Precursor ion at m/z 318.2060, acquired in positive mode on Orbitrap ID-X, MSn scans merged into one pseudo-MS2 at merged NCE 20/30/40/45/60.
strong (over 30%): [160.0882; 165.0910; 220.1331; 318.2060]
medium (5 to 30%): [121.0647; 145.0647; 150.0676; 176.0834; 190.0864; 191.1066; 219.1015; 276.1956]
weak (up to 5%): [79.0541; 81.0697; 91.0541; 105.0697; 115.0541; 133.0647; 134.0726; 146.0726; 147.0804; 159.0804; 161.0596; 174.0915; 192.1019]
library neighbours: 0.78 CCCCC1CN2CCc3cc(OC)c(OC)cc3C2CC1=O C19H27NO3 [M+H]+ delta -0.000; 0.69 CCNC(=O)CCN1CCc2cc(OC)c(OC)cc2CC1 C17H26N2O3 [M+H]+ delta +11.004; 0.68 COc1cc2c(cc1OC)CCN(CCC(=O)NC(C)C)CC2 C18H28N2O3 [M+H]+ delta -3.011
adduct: [M+H]+
formula: C19H27NO3
fragments: 220.1331 C13H18NO2+; 191.1066 C12H15O2+; 176.0834 C11H12O2+; 165.0910 C10H13O2+; 160.0882 C11H12O+
groups: ketone; methoxy; tertiary amine; benzene ring
name: Tetrabenazine
smiles: COc1cc2c(cc1OC)C1CC(=O)C(CC(C)C)CN1CC2
